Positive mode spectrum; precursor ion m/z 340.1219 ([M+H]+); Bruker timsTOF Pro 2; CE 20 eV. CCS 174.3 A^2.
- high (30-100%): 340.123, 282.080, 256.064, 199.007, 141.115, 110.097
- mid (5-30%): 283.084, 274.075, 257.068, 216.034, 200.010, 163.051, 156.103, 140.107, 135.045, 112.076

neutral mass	339.1140
formula	C16H21NO5S
fragments	282.080 C13H16NO4S+, 199.007 C8H7O4S+, 141.115 C8H15NO+
smiles	Cc1ccc(S(=O)(=O)N2CC3(CCC3)OCC2C)cc1C(=O)O
